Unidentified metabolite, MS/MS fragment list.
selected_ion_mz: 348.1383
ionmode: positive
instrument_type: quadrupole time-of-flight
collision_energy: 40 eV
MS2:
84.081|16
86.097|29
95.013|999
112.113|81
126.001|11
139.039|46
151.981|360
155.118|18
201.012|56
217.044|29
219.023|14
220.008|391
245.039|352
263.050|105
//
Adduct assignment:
[M+H]+
Which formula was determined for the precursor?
C17H22N3O3S+
Major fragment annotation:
263.050 C12H11N2O3S+, 245.039 C12H9N2O2S+, 220.008 C10H6NO3S+, 151.981 C6H2NO2S+, 95.013 C5H3O2+
Assign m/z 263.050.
C12H11N2O3S+
What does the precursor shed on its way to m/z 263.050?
C5H11N
Candidate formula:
C17H21N3O3S
Which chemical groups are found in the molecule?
amide, tertiary amine, furan, thiophene
Write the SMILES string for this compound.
C1(N(CC)CCNC(=O)c2sccc2NC(=O)c2ccoc2)CC1
